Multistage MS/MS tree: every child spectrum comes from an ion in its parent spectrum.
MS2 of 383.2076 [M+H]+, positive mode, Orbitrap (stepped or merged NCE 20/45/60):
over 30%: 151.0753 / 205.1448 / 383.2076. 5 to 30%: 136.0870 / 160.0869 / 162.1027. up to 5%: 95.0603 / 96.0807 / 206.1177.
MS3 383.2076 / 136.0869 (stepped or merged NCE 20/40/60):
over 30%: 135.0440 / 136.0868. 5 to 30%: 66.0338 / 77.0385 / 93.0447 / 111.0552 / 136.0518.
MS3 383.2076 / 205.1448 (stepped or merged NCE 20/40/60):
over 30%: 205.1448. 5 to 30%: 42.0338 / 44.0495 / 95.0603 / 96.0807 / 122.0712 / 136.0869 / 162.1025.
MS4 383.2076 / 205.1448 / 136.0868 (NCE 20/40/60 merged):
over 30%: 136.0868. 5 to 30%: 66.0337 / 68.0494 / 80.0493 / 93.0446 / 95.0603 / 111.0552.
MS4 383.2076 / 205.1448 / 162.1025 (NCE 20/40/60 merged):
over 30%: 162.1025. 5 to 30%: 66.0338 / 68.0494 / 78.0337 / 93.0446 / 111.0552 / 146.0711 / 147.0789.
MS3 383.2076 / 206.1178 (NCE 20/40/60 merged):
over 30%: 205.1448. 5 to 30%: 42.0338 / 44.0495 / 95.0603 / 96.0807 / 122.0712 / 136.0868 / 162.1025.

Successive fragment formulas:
C21H27N4O3+, minus C14H17NO3 gives C7H10N3+
C21H27N4O3+, minus C10H10O3 gives C11H17N4+, minus C4H7N gives C7H10N3+
C21H27N4O3+, minus C10H10O3 gives C11H17N4+, minus C2H5N gives C9H12N3+
C21H27N4O3+, minus C9H11N3O gives C12H16NO2+
Top-ranked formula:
C21H26N4O3
Structure, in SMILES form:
n1ccc(C)nc1N1CC2CN(C(=O)Cc3ccc(OC)c(OC)c3)CC2C1
